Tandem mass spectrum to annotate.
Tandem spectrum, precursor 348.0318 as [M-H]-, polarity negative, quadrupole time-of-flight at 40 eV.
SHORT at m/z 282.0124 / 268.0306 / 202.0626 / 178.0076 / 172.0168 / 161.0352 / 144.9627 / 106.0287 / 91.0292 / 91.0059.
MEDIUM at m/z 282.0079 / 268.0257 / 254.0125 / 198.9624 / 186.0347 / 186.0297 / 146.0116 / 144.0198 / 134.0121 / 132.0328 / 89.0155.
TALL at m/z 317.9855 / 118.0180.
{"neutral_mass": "349.0385", "formula": "C16H13Cl2N3O2", "rdbe": "11", "smiles": "Cc1noc2ncc(C(=O)NC(C)c3ccc(Cl)cc3Cl)cc12"}
